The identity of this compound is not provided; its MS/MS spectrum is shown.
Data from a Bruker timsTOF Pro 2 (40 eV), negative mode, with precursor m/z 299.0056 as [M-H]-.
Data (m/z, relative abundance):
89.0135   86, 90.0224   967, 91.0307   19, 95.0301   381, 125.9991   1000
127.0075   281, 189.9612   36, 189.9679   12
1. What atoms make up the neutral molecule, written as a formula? C12H10ClFN2O2S
2. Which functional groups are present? aniline nitrogen, sulfonamide, benzene ring, pyridine, aryl fluoride, aryl chloride
3. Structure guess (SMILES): O=S(=O)(Cc1cccc(F)c1)Nc1cc(Cl)ccn1
4. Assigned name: N-(4-chloropyridin-2-yl)-1-(3-fluorophenyl)methanesulfonamide
